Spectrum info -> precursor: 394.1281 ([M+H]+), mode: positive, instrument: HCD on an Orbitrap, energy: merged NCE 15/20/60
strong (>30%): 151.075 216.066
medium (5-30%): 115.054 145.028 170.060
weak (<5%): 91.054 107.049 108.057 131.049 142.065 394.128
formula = C22H19NO6
smiles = COc1ccc(CC(=O)OCc2cc(-c3cc4ccccc4o3)on2)cc1OC
